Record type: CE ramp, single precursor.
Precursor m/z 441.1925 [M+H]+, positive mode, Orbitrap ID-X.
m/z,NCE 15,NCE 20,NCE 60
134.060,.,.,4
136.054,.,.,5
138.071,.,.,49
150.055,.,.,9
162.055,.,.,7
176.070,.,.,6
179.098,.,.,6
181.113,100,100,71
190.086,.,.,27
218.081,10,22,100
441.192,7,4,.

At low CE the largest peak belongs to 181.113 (C10H14FN2+); by high CE, 218.081 (C12H12NO3+) is largest.
{"fragments": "218.081 C12H12NO3+; 190.086 C11H12NO2+; 181.113 C10H14FN2+; 138.071 C8H9FN+", "formula": "C23H25FN4O4", "smiles": "O=C(NC1CC(=O)N(c2ccc3c(c2)OCCO3)C1)N1CCN(c2ccc(F)cc2)CC1"}
